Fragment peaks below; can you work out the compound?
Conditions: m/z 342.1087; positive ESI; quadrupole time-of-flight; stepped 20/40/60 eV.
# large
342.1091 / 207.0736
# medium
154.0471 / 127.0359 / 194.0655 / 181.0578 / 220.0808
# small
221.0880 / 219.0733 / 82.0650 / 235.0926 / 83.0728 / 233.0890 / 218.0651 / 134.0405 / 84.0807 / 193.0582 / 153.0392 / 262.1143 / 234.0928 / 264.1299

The [M+H]+ assignment implies a neutral mass of 342.1087 - 1.0073 = 341.1014 Da.
Within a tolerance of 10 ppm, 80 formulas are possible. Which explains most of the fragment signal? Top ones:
C10H15N9O3S -1.3 ppm, 100%
C15H17F2N3O2S +1.4 ppm, 100%
C14H16FN3O6 -2.6 ppm, 100%
Explained-intensity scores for C15H17F2N3O2S and C10H15N9O3S are indistinguishable; the molecular formula is C15H17F2N3O2S (+1.4 ppm, RDBE 8).
With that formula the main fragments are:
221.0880 C12H11F2N2+, loss of C3H7NO2S
219.0733 C12H9F2N2+, loss of C3H9NO2S
207.0736 C11H9F2N2+, loss of C4H9NO2S
181.0578 C9H7F2N2+, loss of C6H11NO2S
82.0650 C5H8N+, loss of C10H10F2N2O2S
Fragment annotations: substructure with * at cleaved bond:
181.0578 *c1ncc(-c2ccc(F)c(F)c2)[nH]1
82.0650 *C1CCN(*)CC1
Best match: 4-[5-(3,4-difluorophenyl)-1H-imidazol-2-yl]-1-methanesulfonylpiperidine (C15H17F2N3O2S), SMILES CS(=O)(=O)N1CCC(c2ncc(-c3ccc(F)c(F)c3)[nH]2)CC1
